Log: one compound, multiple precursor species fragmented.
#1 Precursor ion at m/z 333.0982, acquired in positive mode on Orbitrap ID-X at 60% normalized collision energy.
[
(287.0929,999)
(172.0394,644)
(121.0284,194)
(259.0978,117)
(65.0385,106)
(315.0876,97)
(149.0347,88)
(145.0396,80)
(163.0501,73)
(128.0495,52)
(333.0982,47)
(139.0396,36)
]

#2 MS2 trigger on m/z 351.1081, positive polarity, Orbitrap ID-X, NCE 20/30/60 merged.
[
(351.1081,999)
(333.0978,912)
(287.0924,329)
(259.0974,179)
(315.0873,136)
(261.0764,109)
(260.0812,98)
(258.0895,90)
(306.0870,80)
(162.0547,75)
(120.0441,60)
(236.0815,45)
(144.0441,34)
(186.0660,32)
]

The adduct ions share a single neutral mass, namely 350.1015 from 333.0982 as [M+H-H2O]+, 350.1008 from 351.1081 as [M+H]+.
{"formula": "C18H14N4O4", "fragments": "from the [M+H]+ precursor, 333.0978 C18H13N4O3+; 315.0873 C18H11N4O2+; 287.0924 C17H11N4O+; 259.0974 C16H11N4+; 120.0441 C7H6NO+", "class": "Benzene and substituted derivatives / Benzoic acids and derivatives", "name": "Bisanilinopyrimidine, 3q", "smiles": "O=C(O)c1cccc(Nc2nccc(Nc3ccccc3C(=O)O)n2)c1"}
